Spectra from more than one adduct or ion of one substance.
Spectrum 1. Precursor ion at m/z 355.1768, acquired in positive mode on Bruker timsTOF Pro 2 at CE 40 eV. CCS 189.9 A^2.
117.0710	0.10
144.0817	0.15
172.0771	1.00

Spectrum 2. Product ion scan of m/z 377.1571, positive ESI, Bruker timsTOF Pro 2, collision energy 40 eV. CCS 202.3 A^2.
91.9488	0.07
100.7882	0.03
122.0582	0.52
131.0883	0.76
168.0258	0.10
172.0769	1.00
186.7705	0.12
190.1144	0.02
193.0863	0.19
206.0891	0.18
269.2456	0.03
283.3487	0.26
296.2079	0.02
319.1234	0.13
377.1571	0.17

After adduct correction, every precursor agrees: 354.1695 from 355.1768 as [M+H]+; 354.1679 from 377.1571 as [M+Na]+.
Neutral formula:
C19H22N4O3
Assign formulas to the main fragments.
from the [M+Na]+ precursor, 206.0891 C8H13N3NaO2+, 172.0769 C11H10NO+, 122.0582 C5H9NNaO+
Canonical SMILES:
COC1CC(c2nnc(C)o2)N(C(=O)c2cc3c(C)cc(C)cc3[nH]2)C1
